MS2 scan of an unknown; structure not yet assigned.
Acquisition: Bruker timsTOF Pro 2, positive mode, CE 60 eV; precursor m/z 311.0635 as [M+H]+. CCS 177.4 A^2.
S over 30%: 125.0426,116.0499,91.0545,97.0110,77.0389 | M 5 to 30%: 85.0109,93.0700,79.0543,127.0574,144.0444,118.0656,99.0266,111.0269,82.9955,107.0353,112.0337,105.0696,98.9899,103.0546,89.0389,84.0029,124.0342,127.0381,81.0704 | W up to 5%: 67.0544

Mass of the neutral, [M+H]+ basis: 311.0635 - 1.0073 = 310.0562 Da
For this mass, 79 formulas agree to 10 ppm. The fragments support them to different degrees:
C12H11F5N2S -0.3 ppm, 97%
C10H8F2N8S +0.5 ppm, 95%
C12H14N4O2S2 +1.3 ppm, 100%
C7H9F3N8OS -3.2 ppm, 100%
C17H11FN2OS -4.5 ppm, 97%
Result: C12H14N4O2S2 (+1.3 ppm, RDBE 8). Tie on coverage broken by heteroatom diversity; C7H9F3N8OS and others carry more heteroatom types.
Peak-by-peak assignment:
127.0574 C7H11S+, loss of C5H4N4O2S
125.0426 C7H9S+, loss of C5H6N4O2S
107.0353 C4H3N4+, loss of C8H12O2S2
85.0109 C4H5S+, loss of C8H10N4O2S
82.9955 C4H3S+, loss of C8H12N4O2S
Interpreted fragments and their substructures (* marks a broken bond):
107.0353 *Nc1[nH]ncc1C#N
85.0109 *c1ccc(*)s1
82.9955 *c1ccc(*)s1
Hence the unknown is CC(C)(C)c1ccc(S(=O)(=O)Nc2[nH]ncc2C#N)s1, corresponding to C12H14N4O2S2.
